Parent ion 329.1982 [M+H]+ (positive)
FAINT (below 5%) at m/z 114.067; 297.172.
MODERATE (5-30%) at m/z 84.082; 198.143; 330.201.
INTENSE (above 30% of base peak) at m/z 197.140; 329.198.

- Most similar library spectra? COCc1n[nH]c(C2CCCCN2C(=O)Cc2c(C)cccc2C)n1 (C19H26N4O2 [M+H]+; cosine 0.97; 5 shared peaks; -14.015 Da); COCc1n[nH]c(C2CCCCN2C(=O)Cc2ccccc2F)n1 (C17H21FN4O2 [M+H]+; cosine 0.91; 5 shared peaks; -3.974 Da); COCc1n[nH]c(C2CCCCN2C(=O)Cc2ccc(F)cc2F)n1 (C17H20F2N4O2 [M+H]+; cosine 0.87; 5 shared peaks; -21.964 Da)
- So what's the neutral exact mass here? 328.1899
- Which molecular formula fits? C18H24N4O2
- Looking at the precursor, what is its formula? C18H25N4O2+
- Main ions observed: 297.172 C17H21N4O+; 197.140 C9H17N4O+; 114.067 C4H8N3O+; 84.082 C5H10N+
- Proposed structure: COCc1n[nH]c(C2CCCCN2C(=O)Cc2ccccc2C)n1
- Which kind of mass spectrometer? Bruker timsTOF Pro 2
- CE: 20 eV
- Collision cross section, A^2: 179.9
